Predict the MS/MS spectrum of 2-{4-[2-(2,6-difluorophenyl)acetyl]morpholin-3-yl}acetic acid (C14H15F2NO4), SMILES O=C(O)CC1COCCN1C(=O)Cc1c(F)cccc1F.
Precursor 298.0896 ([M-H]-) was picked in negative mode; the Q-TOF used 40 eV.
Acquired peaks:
83.016 / 5
127.037 / 5
134.041 / 12
144.067 / 100
149.028 / 13
176.054 / 3
CCS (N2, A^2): 178.3
